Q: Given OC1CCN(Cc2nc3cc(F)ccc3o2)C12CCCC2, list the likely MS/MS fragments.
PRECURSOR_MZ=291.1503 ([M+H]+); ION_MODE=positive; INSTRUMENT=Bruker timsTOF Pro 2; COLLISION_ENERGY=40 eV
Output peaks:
Abundant: m/z 136.112 [C9H14N+] 150.035 [C8H5FNO+] 154.123 [C9H16NO+]
Less abundant: m/z 81.071 [C6H9+] 109.102 [C8H13+] 125.097 [C8H13O+] 179.062 [C9H8FN2O+]
Low abundance: m/z 67.055 [C5H7+] 79.055 107.086 122.041 [C7H5FN+] 138.035 [C7H5FNO+]
Collision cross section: 169.0
